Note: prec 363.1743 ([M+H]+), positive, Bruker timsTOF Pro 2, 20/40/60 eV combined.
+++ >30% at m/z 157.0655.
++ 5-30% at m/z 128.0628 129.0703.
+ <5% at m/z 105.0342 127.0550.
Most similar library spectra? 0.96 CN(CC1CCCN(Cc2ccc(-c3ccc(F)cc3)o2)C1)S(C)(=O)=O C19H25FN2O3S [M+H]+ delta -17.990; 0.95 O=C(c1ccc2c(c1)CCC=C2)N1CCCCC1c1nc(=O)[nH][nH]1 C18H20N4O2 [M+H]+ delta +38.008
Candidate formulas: C9H22ClF3N10 (+0.2 ppm), C19H26N2O3S (+1.7 ppm), C11H22N8O6 (+2.2 ppm), C19H26F4S (-5.8 ppm); 74 CHNOPSFCl formulas within 10 ppm
From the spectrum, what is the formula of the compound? C19H26N2O3S
Note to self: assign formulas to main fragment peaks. 157.0655 C11H9O+, 129.0703 C10H9+, 128.0628 C10H8+, 127.0550 C10H7+
Proper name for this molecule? N-methyl-N-({1-[(5-phenylfuran-2-yl)methyl]piperidin-3-yl}methyl)methanesulfonamide
Output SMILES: CN(CC1CCCN(Cc2ccc(-c3ccccc3)o2)C1)S(C)(=O)=O
